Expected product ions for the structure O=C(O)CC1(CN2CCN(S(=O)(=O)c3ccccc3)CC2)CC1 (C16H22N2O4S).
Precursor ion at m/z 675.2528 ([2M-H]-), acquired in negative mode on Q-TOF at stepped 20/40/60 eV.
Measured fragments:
```text
[141.0015]=2 [C6H5O2S-]
[156.0125]=4 [C6H6NO2S-]
[293.1325]=9 [C15H21N2O2S-]
[337.1227]=100 [C16H21N2O4S-]
```
CCS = 240.6
